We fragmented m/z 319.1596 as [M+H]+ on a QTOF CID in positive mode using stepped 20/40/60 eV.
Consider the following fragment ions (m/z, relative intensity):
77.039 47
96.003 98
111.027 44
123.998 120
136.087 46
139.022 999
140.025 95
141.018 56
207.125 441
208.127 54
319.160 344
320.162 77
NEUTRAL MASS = 318.1514
FRAGMENTS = 207.125 C10H15N4O+, 139.022 C7H7OS+, 96.003 C5H4S+
FORMULA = C16H22N4OS
GROUPS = amide; piperidine; thiophene
SMILES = c1(CC)ccc(C(=O)N2CCC(c3nncn3CC)CC2)s1
